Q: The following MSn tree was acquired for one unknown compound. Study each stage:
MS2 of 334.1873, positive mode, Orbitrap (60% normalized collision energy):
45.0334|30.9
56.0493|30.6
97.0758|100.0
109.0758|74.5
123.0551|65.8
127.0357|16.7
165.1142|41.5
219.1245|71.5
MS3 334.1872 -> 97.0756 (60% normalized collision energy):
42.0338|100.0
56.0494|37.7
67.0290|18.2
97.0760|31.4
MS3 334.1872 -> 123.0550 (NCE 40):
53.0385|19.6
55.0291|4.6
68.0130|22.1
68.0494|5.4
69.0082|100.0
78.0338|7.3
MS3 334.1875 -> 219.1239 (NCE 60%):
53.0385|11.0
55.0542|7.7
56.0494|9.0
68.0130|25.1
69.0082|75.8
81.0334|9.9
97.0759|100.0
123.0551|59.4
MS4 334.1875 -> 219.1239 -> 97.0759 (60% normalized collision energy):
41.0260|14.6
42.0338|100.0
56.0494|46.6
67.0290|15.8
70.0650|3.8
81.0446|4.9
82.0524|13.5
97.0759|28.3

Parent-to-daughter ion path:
C16H24N5O3+ -(C11H15N3O3)-> C5H9N2+
C16H24N5O3+ -(C10H17N3O2)-> C6H7N2O+
C16H24N5O3+ -(C5H9NO2)-> C11H15N4O+ -(C6H6N2O)-> C5H9N2+
Question: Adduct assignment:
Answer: [M+H]+
Question: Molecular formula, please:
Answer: C16H23N5O3
Question: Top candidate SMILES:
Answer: CCc1cc(=O)n(CC(=O)NCCOC)c(-n2nc(C)cc2C)n1
